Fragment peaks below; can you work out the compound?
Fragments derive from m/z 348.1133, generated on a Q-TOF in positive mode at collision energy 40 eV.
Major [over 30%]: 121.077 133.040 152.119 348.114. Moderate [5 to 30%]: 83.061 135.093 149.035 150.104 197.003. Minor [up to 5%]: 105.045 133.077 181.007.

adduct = [M+H]+
neutral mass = 347.1052
precursor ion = C15H18N5O3S+
fragments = 152.119 C8H14N3+; 133.040 C7H5N2O+; 121.077 C7H9N2+
formula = C15H17N5O3S
rdbe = 10
groups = sulfonamide, benzene ring, imidazole
smiles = O=c1[nH]c2ccc(S(=O)(=O)NCC3CCn4ccnc4C3)cc2[nH]1
name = N-({5H,6H,7H,8H-imidazo[1,2-a]pyridin-7-yl}methyl)-2-oxo-2,3-dihydro-1H-1,3-benzodiazole-5-sulfonamide
